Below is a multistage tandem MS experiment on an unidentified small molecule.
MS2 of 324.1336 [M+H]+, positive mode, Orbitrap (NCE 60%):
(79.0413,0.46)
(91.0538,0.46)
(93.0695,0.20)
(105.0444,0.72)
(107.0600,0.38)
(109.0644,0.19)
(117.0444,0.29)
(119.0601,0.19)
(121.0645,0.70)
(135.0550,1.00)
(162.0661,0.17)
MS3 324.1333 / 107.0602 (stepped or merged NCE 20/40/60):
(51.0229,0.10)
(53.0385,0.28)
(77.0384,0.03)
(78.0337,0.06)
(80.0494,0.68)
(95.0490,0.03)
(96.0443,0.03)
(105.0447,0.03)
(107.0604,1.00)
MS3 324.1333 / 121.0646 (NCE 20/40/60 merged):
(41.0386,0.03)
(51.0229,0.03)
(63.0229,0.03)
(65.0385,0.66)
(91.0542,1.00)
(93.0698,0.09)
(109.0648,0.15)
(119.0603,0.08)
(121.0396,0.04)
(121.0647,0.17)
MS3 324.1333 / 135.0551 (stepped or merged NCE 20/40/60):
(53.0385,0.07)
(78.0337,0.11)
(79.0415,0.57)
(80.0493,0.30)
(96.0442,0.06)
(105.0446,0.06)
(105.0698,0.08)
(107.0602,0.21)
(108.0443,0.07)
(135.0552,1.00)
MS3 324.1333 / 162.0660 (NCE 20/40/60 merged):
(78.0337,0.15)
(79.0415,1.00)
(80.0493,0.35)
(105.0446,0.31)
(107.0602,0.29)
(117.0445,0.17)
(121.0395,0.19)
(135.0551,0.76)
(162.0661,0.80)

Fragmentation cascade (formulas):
C18H18N3O3+, minus C10H9N3O2 gives C8H9O+
C18H18N3O3+, minus C10H10O2 gives C8H8N3O+
Question: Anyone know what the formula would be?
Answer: C18H17N3O3
Question: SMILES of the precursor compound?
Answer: COc1ccccc1CCC(=O)Nc1cc(-c2cccnc2)no1
Question: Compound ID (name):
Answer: 3-(2-METHOXYPHENYL)-N-[3-(PYRIDIN-3-YL)-1,2-OXAZOL-5-YL]PROPANAMIDE
